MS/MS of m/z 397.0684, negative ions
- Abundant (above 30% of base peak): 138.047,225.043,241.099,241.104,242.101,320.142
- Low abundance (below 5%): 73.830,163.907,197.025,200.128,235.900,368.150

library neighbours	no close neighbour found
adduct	[M-H]-
formula	C17H14ClF3N4O2
precursor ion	C17H13ClF3N4O2-
fragments	138.047 C6H5FN3-
smiles	Cc1onc(-c2ccccc2Cl)c1C(=O)NCc1nccn1CC(F)(F)F
name	3-(2-chlorophenyl)-5-methyl-N-{[1-(2,2,2-trifluoroethyl)-1H-imidazol-2-yl]methyl}-1,2-oxazole-4-carboxamide
instrument	Bruker timsTOF Pro 2
collision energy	20/40/60 eV combined
ccs	190.0
